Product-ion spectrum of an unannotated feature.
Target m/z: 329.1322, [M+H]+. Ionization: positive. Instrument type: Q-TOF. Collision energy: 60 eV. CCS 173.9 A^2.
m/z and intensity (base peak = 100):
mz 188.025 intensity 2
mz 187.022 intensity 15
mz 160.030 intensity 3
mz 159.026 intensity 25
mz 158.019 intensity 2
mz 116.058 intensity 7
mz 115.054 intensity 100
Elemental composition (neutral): C18H20N2O2S
Compound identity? N-methyl-1-(4-phenylthiophene-3-carbonyl)piperidine-3-carboxamide
Give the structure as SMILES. CNC(=O)C1CCCN(C(=O)c2cscc2-c2ccccc2)C1
